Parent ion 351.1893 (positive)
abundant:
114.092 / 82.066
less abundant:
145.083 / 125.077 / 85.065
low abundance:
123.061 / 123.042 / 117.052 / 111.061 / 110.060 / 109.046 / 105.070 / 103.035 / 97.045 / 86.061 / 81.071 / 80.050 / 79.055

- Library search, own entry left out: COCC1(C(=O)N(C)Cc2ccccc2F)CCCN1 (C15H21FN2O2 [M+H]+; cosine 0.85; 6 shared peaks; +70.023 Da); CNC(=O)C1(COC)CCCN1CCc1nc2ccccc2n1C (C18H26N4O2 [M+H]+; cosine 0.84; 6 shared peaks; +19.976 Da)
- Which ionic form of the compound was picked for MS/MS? [M+H]+
- Chemical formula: C16H25F3N2O3
- Annotate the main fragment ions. 145.083 C8H11F2+, 125.077 C8H10F+, 114.092 C6H12NO+, 85.065 C5H9O+, 82.066 C5H8N+
- Resolved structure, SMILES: COCC1(C(N)=O)CCCN1C(=O)CC1CCC(C(F)(F)F)CC1
- Instrument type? Bruker timsTOF Pro 2
- Which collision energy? 60 eV
- CCS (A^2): 180.0
